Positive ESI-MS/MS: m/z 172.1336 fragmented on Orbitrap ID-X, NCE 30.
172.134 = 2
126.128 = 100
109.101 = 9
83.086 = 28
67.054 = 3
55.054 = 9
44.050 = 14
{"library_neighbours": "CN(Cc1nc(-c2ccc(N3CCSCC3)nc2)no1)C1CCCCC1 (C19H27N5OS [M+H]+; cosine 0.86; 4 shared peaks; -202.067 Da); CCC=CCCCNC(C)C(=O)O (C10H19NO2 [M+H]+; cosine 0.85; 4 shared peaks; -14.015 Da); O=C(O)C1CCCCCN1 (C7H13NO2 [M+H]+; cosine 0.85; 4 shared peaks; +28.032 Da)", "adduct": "[M+H]+", "candidate_formulas": "C9H17NO2 (+2.3 ppm)", "formula": "C9H17NO2", "precursor_ion": "C9H18NO2+", "fragments": "126.128 C8H16N+, 109.101 C8H13+, 83.086 C6H11+, 67.054 C5H7+, 55.054 C4H7+, 44.050 C2H6N+", "neutral_losses": "CH2O2 (formic acid (or H2O + CO)) to 126.128", "rdbe": "2", "smiles": "NC(CC1CCCCC1)C(=O)O"}
